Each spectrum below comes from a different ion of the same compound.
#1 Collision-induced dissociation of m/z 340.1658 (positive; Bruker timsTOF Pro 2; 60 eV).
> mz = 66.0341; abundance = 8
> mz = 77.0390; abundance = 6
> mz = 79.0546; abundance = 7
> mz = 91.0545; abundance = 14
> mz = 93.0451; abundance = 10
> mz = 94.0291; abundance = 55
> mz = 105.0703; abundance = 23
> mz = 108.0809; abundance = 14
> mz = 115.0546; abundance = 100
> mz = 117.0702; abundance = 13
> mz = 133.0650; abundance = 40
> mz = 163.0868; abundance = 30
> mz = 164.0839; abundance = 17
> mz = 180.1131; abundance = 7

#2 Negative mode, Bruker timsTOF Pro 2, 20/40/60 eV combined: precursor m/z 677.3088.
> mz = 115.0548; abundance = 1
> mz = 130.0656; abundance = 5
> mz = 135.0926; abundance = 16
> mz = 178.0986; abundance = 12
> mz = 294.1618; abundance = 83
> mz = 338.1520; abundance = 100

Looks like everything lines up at 339.1585 from 340.1658 as [M+H]+; 339.1580 from 677.3088 as [2M-H]- neutral.
FORMULA: C19H21N3O3
FRAGMENTS: from the [2M-H]- precursor, 338.1520 C19H20N3O3-, 294.1618 C18H20N3O-, 178.0986 C9H12N3O-, 135.0926 C8H11N2-, 130.0656 C9H8N-
SMILES: c1(C(=O)NC2CC(C(=O)O)c3ccccc32)cnc(C(C)C)nc1C
